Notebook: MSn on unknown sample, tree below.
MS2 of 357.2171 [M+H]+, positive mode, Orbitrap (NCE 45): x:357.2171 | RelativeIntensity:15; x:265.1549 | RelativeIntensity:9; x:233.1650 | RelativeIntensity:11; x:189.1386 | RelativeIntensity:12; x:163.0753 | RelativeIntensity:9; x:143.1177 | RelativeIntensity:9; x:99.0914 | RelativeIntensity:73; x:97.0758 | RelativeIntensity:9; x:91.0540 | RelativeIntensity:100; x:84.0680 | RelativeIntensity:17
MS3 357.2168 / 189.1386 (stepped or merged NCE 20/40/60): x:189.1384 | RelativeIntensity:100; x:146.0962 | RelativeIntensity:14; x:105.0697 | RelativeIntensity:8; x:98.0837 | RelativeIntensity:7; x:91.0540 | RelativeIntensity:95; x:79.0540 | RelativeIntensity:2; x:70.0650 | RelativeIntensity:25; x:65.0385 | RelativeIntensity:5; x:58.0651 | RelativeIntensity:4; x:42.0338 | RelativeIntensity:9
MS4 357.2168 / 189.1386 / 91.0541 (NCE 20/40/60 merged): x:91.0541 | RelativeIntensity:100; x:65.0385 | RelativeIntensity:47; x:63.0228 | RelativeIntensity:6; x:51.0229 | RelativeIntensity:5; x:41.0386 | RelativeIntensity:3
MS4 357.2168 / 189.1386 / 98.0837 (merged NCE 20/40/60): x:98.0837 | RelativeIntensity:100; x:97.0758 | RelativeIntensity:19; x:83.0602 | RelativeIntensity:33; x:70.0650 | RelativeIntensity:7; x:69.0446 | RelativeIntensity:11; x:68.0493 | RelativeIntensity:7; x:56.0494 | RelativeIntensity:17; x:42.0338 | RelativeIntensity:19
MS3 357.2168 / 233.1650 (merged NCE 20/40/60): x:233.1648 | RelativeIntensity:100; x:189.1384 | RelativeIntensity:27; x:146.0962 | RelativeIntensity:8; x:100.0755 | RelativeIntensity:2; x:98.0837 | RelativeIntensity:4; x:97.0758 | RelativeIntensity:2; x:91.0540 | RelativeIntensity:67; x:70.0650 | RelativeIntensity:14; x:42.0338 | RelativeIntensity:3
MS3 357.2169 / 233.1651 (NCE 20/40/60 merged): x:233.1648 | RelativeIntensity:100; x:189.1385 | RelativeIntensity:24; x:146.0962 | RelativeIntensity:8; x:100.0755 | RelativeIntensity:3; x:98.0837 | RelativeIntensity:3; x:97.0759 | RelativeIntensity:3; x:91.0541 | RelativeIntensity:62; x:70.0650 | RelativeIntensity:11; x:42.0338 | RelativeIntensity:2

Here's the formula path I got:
C21H29N2O3+, minus C9H12O3 gives C12H17N2+, minus C5H10N2 gives C7H7+
C21H29N2O3+, minus C9H12O3 gives C12H17N2+, minus C7H7 gives C5H10N2+
C21H29N2O3+, minus C7H8O2 gives C14H21N2O+
C21H29N2O3+, minus C7H8O2 gives C14H21N2O+
{"formula": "C21H28N2O3", "smiles": "COc1cccc(OCC(O)CN2CCN(Cc3ccccc3)CC2)c1"}
